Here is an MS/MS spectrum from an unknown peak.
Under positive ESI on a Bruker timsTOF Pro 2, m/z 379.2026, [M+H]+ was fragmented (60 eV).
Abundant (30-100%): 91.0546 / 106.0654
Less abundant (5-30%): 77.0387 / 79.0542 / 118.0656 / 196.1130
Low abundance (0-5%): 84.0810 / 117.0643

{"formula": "C23H26N2O3", "smiles": "c1cccc(N2CC(C(=O)N3CCC(OCc4ccccc4)CC3)CC2=O)c1"}
